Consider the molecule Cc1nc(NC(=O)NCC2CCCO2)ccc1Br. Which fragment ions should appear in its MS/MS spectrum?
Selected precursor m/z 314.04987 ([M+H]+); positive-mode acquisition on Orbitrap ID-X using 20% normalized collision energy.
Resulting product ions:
	85.06472 (8.3) C5H9O+
	102.09129 (100.0) C5H12NO+
	186.98657 (17.0) C6H8BrN2+
	212.96588 (59.5) C7H6BrN2O+
	314.05005 (18.2) C12H17BrN3O2+
